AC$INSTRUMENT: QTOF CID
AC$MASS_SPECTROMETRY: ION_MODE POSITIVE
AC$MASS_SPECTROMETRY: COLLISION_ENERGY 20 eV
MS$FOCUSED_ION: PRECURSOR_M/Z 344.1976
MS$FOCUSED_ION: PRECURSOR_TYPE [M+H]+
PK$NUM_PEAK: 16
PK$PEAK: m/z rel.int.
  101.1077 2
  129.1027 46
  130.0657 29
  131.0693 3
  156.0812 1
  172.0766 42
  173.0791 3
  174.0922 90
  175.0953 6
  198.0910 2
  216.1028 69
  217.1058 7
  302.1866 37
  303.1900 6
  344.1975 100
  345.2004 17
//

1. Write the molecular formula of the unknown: C19H25N3O3
2. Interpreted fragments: 216.1028 C13H14NO2+; 174.0922 C11H12NO+; 129.1027 C6H13N2O+
3. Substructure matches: amide, lactam, benzene ring, piperazine
4. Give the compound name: 4-[3-(1-acetyl-2,3-dihydro-1H-indol-3-yl)propanoyl]-5,5-dimethylpiperazin-2-one
5. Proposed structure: c1cccc2c1C(CCC(=O)N1CC(=O)NCC1(C)C)CN2C(C)=O
